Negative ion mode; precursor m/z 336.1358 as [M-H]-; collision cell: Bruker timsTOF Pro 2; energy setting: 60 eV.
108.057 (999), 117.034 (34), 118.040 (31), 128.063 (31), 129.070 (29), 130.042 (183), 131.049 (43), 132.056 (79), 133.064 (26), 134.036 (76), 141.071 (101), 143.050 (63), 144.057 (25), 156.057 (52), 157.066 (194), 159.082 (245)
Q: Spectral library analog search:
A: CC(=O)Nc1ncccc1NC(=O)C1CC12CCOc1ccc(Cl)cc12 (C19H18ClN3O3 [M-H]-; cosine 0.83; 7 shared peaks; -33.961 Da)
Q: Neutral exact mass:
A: 337.1426
Q: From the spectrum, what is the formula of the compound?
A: C19H19N3O3
Q: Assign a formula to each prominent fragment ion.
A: 159.082 C11H11O-; 157.066 C11H9O-; 108.057 C5H6N3-
Q: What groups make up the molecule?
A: amide; benzene ring; pyridine
Q: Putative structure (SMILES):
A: c1ccc2c(c1)OCCC21CC1C(=O)Nc1ncccc1NC(C)=O
